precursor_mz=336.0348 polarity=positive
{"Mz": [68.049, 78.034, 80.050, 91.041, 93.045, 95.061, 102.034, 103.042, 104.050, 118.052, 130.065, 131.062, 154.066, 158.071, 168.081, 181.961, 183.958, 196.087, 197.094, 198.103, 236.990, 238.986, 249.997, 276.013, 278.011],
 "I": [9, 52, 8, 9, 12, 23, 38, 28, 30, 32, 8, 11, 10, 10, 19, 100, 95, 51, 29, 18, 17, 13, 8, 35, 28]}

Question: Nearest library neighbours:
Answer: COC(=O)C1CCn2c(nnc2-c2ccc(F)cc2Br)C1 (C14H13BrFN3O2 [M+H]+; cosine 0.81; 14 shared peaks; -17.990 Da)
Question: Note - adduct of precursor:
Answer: [M+H]+
Question: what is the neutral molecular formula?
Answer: C14H14BrN3O2
Question: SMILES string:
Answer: C1(C(=O)OC)CCc2nnc(-c3ccccc3Br)n2C1
Question: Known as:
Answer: methyl 3-(2-bromophenyl)-5H,6H,7H,8H-[1,2,4]triazolo[4,3-a]pyridine-6-carboxylate
Question: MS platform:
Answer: Bruker timsTOF Pro 2
Question: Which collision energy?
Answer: 60 eV
Question: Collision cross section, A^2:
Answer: 162.6
